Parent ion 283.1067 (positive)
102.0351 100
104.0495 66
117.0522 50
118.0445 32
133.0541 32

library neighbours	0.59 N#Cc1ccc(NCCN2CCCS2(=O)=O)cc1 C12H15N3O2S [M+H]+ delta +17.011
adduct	[M+H]+
neutral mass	282.0980
formula	C14H13F3N2O
fragments	133.0541 C8H7NO+, 117.0522 C6H7F2+, 104.0495 C7H6N+
smiles	N#Cc1cccc(C(=O)N2CCC(C(F)(F)F)CC2)c1
instrument	Bruker timsTOF Pro 2
collision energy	60 eV
